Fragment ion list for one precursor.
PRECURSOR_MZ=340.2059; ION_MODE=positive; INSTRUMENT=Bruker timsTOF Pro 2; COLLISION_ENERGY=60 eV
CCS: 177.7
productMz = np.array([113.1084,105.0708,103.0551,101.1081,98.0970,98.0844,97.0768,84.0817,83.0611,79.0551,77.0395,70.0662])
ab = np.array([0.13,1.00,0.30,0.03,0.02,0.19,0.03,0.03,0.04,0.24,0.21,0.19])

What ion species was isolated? [M+H]+. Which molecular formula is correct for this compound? C17H29N3O2S. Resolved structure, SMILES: CCc1ccccc1S(=O)(=O)NC(C)CCN1CCN(C)CC1.
